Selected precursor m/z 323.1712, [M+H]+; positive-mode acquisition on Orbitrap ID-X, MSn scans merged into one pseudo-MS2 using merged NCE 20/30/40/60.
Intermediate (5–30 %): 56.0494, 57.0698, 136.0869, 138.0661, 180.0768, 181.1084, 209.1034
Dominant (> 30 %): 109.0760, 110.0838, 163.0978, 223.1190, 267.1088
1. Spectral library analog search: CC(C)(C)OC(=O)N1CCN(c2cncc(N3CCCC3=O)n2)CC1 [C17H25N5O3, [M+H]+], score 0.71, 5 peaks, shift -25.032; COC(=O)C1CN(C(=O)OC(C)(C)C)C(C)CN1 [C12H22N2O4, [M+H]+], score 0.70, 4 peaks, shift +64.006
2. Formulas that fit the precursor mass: C13H24F2N4OS (+0.1 ppm), C15H22N4O4 (-0.6 ppm), C17H29Cl2F (+2.8 ppm); 14 CHNOPSFCl formulas within 5 ppm
3. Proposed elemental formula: C15H22N4O4
4. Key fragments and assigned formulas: 267.1088 C11H15N4O4+; 223.1190 C10H15N4O2+; 163.0978 C8H11N4+; 110.0838 C6H10N2+; 109.0760 C6H9N2+
5. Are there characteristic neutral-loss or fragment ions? 57.0698 = butyl cation
6. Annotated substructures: ester; methoxy; carbamate; piperazine
7. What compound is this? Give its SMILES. C1CN(c2cncc(C(=O)OC)n2)CCN1C(=O)OC(C)(C)C
